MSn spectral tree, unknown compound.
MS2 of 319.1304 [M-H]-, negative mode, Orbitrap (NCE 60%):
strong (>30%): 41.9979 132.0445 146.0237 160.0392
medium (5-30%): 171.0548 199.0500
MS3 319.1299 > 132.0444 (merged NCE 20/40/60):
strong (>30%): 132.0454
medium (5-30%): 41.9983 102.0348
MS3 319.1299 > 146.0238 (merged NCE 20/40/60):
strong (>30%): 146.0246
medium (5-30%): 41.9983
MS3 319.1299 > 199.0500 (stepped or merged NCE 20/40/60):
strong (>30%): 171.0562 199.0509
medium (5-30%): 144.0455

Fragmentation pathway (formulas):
C16H19N2O5- -(C8H15NO3)-> C8H4NO2-
C16H19N2O5- -(C5H12O3)-> C11H7N2O2-
Q: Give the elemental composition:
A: C16H20N2O5
Q: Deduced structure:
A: COCCC(C)(O)CNC(=O)CN1C(=O)c2ccccc2C1=O
